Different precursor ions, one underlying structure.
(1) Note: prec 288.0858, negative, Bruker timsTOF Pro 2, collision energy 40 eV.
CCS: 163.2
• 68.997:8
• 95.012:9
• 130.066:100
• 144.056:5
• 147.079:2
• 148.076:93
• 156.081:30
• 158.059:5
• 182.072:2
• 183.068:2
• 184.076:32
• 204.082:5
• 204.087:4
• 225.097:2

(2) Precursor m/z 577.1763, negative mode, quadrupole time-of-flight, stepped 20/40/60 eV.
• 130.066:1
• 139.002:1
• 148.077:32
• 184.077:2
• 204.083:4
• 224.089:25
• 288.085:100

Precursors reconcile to 289.0931 from 288.0858 as [M-H]-, 289.0918 from 577.1763 as [2M-H]-.
Give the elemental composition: C13H14F3NO3. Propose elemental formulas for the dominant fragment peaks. from the [M-H]- precursor, 184.076 C12H10NO-, 156.081 C11H10N-, 148.076 C9H10NO-, 130.066 C9H8N-, 95.012 C3H2F3-. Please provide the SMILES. Cc1ccc(C)c(C(=O)NC(CC(=O)O)C(F)(F)F)c1.
